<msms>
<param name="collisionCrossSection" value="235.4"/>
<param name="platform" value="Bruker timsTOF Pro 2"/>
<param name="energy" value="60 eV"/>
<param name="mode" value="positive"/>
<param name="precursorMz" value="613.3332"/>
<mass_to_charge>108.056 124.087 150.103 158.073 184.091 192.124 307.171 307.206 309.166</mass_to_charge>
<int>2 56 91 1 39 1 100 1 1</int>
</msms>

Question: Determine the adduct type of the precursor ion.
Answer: [2M+H]+
Question: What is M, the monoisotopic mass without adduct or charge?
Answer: 306.1627
Question: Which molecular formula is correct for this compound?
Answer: C14H22N6S
Question: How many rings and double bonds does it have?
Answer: 7
Question: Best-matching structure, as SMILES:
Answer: CC(Nc1nc(C(C)(C)C)ns1)c1nnc2n1CCCC2
